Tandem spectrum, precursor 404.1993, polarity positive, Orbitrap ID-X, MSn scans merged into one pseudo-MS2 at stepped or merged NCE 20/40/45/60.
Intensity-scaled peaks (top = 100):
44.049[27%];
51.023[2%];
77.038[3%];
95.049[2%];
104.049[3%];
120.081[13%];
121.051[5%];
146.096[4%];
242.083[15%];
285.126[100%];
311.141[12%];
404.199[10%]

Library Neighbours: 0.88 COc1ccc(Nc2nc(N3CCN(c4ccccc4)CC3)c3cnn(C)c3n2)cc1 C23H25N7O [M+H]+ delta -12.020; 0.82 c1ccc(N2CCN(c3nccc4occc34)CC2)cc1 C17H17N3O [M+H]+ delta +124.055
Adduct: [M+H]+
Formula: C22H22FN7
Precursor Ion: C22H23FN7+
Groups: aniline nitrogen, benzene ring, piperazine, pyrazole, pyrimidine, aryl fluoride
Smiles: N1(c2ccccc2)CCN(c2nc(Nc3cccc(F)c3)nc3c2cnn3C)CC1
